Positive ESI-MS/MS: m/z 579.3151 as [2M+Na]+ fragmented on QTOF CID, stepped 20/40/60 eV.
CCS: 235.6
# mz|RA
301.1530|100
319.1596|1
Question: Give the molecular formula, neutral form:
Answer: C15H22N2O3
Question: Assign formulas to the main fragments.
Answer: 301.1530 C15H22N2NaO3+
